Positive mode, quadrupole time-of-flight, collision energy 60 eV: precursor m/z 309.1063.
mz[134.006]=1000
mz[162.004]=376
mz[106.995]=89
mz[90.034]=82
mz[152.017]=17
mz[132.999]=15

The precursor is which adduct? [M+H]+
Formula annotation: C18H16N2OS
functional_groups: amide, benzene ring, pyrrolidine, thiazole
Structure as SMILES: c1cccc(C2CCN(C(=O)c3cccc4scnc34)C2)c1
